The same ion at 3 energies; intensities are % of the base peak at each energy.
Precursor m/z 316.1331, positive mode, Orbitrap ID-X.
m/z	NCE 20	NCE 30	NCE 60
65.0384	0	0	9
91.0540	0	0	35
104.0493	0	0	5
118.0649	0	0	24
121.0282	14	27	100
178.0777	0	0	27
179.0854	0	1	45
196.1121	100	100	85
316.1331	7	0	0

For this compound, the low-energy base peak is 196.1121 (C14H14N+) and the high-energy base peak is 121.0282 (C7H5O2+).
{"adduct": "[M+H]+", "fragments": "196.1121 C14H14N+, 179.0854 C14H11+, 178.0777 C14H10+, 121.0282 C7H5O2+, 118.0649 C8H8N+, 91.0540 C7H7+", "formula": "C21H17NO2", "smiles": "c1ccc(O)c(C2=NC(c3ccccc3)C(c3ccccc3)O2)c1"}
